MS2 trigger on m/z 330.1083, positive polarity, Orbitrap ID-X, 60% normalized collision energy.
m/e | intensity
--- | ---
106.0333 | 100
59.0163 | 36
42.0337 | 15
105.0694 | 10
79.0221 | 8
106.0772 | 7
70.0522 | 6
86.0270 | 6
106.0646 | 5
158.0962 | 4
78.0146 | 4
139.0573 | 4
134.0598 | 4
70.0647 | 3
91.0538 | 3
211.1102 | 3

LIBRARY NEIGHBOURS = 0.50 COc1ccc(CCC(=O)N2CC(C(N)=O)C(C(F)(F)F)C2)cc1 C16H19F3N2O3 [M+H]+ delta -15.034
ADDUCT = [M+H]+
NEUTRAL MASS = 329.1010
FORMULA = C14H17F2N3O2S
FRAGMENTS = 139.0573 C8H11S+, 105.0694 C8H9+
SMILES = Cc1cc(C)c(S(=O)(=O)Nc2c(C(F)F)n[nH]c2C)c(C)c1
